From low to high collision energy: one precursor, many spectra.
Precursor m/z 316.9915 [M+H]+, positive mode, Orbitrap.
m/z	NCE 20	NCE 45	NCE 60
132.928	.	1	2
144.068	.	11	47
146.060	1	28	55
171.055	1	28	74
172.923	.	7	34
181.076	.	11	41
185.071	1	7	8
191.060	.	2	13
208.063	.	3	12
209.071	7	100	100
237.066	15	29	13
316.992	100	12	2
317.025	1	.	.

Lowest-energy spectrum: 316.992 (C14H10BrN2O2+) on top. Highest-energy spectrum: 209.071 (C13H9N2O+) on top.
Question: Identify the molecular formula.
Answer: C14H9BrN2O2
Question: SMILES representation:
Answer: O=C(Nc1cccc2ncccc12)c1ccc(Br)o1
